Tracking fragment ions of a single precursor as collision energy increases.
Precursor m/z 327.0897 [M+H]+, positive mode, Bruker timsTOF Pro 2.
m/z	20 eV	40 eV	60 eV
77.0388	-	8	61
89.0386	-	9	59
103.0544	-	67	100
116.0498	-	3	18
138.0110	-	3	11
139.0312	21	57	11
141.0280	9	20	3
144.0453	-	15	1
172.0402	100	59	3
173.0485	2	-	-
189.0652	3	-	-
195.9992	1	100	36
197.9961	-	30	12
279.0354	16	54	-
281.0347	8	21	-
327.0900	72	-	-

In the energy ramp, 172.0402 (C10H6NO2+) starts as the base peak and 103.0544 (C8H7+) ends as it.
FRAGMENTS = 172.0402 C10H6NO2+, 144.0453 C9H6NO+, 139.0312 C8H8Cl+, 116.0498 C8H6N+, 103.0544 C8H7+, 89.0386 C7H5+, 77.0388 C6H5+
FORMULA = C18H15ClN2O2
SMILES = O=C(NCCc1ccc(Cl)cc1)c1ccc(-c2cnco2)cc1
